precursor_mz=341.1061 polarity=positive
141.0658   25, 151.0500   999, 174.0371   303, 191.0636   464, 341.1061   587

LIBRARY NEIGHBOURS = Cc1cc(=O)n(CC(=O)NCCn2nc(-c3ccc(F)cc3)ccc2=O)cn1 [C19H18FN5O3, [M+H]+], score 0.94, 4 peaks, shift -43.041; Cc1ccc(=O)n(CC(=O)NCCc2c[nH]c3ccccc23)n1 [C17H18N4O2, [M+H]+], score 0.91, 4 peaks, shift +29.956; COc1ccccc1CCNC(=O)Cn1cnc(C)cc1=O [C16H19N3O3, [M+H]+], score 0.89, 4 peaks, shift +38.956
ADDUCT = [M+H]+
FORMULA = C17H16N4O2S
SMILES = C(NC(=O)Cn1cnc(C)cc1=O)c1cccnc1-c1cccs1
INSTRUMENT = Orbitrap ID-X
COLLISION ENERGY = NCE 20
